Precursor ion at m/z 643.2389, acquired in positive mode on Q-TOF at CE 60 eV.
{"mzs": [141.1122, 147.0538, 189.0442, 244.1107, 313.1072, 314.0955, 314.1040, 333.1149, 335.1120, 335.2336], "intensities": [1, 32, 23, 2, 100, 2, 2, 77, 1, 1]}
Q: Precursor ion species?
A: [2M+Na]+
Q: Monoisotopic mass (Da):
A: 310.1241
Q: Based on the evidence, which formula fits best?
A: C14H16F2N4O2
Q: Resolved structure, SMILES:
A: COc1cccnc1NC(=O)Cc1c(C)nn(C(F)F)c1C
Q: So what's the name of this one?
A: 2-[1-(difluoromethyl)-3,5-dimethyl-1H-pyrazol-4-yl]-N-(3-methoxypyridin-2-yl)acetamide
